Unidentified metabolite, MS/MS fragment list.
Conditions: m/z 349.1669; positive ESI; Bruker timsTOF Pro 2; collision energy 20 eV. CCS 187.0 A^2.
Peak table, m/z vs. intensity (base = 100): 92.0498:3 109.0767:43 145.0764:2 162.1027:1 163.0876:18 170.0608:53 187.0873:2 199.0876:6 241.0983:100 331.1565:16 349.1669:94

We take [M+H]+, so the intact neutral weighs 349.1669 - 1.0073 = 348.1596 Da.
Searched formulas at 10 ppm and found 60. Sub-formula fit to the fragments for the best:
C17H21FN4O3 -0.4 ppm, 100%
C20H20N4O2 +2.9 ppm, 100%
C10H18F2N10O2 +4.0 ppm, 100%
Result: C20H20N4O2 (+2.9 ppm, RDBE 13). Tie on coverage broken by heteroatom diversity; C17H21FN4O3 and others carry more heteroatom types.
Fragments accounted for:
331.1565 C20H19N4O+, loss of water (H2O)
241.0983 C14H13N2O2+, loss of C6H8N2
199.0876 C12H11N2O+, loss of C8H10N2O
170.0608 C11H8NO+, loss of C9H13N3O
163.0876 C9H11N2O+, loss of C11H10N2O
109.0767 C6H9N2+, loss of C14H12N2O2
92.0498 C6H6N+, loss of C14H15N3O2
The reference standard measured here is 3-[(2-methylquinolin-6-yl)formamido]-N-[(pyridin-2-yl)methyl]propanamide, C20H20N4O2, C(=O)(NCCC(=O)NCc1ccccn1)c1ccc2nc(C)ccc2c1.
Caveat: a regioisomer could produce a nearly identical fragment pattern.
